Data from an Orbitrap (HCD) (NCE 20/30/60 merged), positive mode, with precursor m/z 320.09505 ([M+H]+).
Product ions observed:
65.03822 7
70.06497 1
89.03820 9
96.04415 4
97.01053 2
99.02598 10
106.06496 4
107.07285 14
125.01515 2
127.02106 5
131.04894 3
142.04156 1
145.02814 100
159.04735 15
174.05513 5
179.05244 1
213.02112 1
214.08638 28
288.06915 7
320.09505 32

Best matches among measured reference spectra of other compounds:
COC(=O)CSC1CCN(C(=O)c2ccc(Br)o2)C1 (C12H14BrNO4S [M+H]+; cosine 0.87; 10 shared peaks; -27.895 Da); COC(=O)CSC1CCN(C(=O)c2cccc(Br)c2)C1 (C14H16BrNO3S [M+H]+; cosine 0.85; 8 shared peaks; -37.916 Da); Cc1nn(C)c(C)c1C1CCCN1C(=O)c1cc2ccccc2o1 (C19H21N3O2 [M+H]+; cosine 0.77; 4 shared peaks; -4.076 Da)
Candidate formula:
C16H17NO4S
Which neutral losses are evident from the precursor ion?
CH4O (methanol) to 288.06915
Structure, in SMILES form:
COC(=O)CSC1CCN(C(=O)c2cc3ccccc3o2)C1
